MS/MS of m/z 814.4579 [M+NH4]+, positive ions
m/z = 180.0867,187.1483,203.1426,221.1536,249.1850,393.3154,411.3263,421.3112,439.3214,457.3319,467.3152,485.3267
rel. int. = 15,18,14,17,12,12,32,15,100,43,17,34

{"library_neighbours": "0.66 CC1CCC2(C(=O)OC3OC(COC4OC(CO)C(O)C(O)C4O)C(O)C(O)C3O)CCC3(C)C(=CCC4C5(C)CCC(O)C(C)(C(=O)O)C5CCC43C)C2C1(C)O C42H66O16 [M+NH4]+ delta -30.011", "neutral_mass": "796.4245", "formula": "C41H64O15", "precursor_ion": "C41H68NO15+", "np_class": "Terpenoids; Triterpenoids; Oleanane triterpenoids", "smiles": "CC1(C)CCC2(C(=O)OC3OC(CO)C(O)C(O)C3O)C(O)CC3(C)C(=CCC4C5(C)CCC(OC6OCC(O)C(O)C6O)C(C)(C(=O)O)C5CCC43C)C2C1", "name": "Dianchinenoside B", "main_genus": "Dianthus", "instrument": "Orbitrap ID-X", "collision_energy": "NCE 20"}
